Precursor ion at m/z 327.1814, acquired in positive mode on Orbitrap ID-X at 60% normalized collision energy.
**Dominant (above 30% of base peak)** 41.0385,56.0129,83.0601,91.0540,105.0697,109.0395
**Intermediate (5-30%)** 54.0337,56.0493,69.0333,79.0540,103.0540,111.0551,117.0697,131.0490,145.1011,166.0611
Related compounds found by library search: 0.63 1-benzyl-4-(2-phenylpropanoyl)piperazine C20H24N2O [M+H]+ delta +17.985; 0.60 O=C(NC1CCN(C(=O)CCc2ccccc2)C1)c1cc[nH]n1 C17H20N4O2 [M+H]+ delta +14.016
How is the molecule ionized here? [M+H]+
Empirical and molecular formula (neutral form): C18H22N4O2
Can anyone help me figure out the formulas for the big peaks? 131.0490 C9H7O+; 117.0697 C9H9+; 109.0395 C5H5N2O+; 103.0540 C8H7+; 91.0540 C7H7+; 83.0601 C4H7N2+; 56.0129 C2H2NO+; 41.0385 C3H5+
Which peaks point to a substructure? 91.0540 = benzyl/tropylium
Canonical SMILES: CC1(C)CN(C(=O)NCc2nc(C3CC3)no2)C1c1ccccc1
